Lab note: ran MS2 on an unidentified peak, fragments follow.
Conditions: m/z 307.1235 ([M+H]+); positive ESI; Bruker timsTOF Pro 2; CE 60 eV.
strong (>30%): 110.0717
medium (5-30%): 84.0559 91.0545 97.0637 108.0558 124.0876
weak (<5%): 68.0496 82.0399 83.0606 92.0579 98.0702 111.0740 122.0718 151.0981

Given [M+H]+, one obtains M = 307.1235 - 1.0073 = 306.1162 Da.
Mass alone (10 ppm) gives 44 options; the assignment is C14H18N4O2S, error +3.8 ppm, RDBE 8.
Given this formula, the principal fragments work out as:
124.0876 C6H10N3+, loss of C8H9NO2S
110.0717 C5H8N3+, loss of C9H11NO2S
108.0558 C5H6N3+, loss of C9H13NO2S
91.0545 C7H7+, loss of C7H12N4O2S
84.0559 C3H6N3+, loss of C11H13NO2S
Suggested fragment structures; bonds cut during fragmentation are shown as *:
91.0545 *c1cccc(C)c1
84.0559 *c1nncn1C
Best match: Cc1cccc(S(=O)(=O)N2CCC(c3nncn3C)C2)c1 [C14H18N4O2S]
